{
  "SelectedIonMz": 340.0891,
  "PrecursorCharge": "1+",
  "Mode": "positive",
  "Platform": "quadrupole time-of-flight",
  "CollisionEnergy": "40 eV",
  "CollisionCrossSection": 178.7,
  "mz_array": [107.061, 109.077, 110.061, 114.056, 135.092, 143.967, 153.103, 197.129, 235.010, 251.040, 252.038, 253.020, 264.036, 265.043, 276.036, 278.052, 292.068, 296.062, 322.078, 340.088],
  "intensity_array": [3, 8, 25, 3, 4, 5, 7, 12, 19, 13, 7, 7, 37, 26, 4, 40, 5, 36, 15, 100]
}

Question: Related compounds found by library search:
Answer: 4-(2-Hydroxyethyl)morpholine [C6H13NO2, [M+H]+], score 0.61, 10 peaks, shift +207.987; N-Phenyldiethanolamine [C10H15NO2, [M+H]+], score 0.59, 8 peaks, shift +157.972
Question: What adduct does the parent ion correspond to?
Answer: [M+H]+
Question: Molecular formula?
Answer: C15H18ClN3O2S
Question: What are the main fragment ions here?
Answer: 322.078 C15H17ClN3OS+; 296.062 C13H15ClN3OS+; 278.052 C13H13ClN3S+; 264.036 C12H11ClN3S+; 235.010 C11H8ClN2S+
Question: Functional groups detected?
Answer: alcohol, thiophene, pyrimidine, aryl chloride
Question: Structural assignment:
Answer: OCCN(CCO)c1nc(-c2ccc(Cl)s2)nc2c1CCC2
